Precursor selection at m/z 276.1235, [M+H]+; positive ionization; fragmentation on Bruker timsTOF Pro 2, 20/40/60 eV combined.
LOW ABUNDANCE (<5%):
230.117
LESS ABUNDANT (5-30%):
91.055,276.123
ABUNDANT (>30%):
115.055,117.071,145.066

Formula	C15H17NO4
Smiles	O=C(O)C1CN(C(=O)c2cccc3c2CCC3)CCO1
